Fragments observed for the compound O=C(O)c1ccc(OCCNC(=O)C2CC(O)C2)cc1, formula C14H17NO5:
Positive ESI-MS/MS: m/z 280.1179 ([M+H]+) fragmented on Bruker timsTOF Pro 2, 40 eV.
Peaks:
Abundant (over 30%) at m/z 91.055	121.029	124.076	142.087.
Less abundant (5 to 30%) at m/z 81.034	95.050	119.050	190.051.
CCS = 169.9
